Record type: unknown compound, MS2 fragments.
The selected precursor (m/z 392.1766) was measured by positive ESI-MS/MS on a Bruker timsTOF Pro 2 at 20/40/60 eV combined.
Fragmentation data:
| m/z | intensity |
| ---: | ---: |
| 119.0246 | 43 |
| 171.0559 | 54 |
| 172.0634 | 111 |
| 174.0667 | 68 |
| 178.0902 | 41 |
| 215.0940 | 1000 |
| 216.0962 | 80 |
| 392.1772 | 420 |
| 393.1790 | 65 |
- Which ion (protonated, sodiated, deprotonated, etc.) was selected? [M+H]+
- Which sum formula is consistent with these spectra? C18H25N5O3S
- Identify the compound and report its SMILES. Cc1cc(C)n(-c2ccc(NC(=O)N3CCCCC3CS(C)(=O)=O)cn2)n1
- So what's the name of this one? N-[6-(3,5-dimethyl-1H-pyrazol-1-yl)pyridin-3-yl]-2-(methanesulfonylmethyl)piperidine-1-carboxamide
